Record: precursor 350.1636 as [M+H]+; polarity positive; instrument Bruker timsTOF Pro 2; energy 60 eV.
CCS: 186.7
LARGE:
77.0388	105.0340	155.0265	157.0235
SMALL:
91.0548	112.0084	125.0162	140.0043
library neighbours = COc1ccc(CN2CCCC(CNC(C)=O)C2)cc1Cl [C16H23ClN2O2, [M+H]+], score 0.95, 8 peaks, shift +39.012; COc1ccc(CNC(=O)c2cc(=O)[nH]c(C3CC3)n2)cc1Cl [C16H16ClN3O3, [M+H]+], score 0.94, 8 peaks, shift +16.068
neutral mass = 349.1557
candidate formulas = C18H24ClN3O2 (+1.8 ppm), C13H24FN5O3S (-5.9 ppm), C11H18F3N9O (-6.6 ppm), C11H20F5N5O2 (+7.5 ppm), C15H24FNO7 (+7.6 ppm); 54 CHNOPSFCl formulas within 10 ppm
formula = C18H24ClN3O2
precursor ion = C18H25ClN3O2+
fragments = 155.0265 C8H8ClO+; 105.0340 C7H5O+; 91.0548 C7H7+; 77.0388 C6H5+
rdbe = 8
smiles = o1c(CC)nnc1C1CCCN(Cc2ccc(OC)c(Cl)c2)C1C
name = (2S,3S)-1-[(3-chloro-4-methoxyphenyl)methyl]-3-(5-ethyl-1,3,4-oxadiazol-2-yl)-2-methylpiperidine
